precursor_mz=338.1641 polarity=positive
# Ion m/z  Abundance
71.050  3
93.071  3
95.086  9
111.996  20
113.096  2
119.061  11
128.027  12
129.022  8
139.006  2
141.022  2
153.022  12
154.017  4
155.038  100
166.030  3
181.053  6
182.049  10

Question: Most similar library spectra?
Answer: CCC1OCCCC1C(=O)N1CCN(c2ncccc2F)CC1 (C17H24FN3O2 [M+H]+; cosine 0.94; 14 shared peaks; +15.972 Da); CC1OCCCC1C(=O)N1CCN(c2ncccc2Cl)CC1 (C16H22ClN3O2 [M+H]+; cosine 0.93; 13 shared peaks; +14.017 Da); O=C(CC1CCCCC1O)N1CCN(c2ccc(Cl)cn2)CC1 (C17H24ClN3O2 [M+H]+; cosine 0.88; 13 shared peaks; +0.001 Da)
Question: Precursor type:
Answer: [M+H]+
Question: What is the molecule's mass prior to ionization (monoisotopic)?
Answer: 337.1557
Question: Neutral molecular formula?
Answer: C17H24ClN3O2
Question: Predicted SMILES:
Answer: CCC1OCCCC1C(=O)N1CCN(c2ncccc2Cl)CC1
Question: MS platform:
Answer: Bruker timsTOF Pro 2
Question: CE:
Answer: 60 eV
Question: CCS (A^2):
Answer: 179.7
